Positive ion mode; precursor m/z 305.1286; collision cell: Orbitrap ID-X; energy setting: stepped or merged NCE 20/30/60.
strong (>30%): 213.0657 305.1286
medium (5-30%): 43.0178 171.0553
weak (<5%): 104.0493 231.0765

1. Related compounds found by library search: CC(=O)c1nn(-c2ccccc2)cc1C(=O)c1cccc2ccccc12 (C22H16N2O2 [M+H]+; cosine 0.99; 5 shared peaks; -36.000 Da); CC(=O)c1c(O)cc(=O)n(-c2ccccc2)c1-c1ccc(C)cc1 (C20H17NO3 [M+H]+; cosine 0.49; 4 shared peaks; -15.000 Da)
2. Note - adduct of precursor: [M+H]+
3. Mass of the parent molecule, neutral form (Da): 304.1212
4. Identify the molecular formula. C19H16N2O2
5. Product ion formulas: 213.0657 C12H9N2O2+; 171.0553 C10H7N2O+; 43.0178 C2H3O+
6. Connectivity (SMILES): c1cc(C)ccc1C(=O)c1cn(-c2ccccc2)nc1C(C)=O
